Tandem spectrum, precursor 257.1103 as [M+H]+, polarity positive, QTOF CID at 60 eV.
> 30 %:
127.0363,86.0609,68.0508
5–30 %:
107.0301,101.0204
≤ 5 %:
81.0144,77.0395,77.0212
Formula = C12H14F2N2O2
Smiles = O=C(NCc1cc(F)cc(F)c1)C1CC(O)CN1
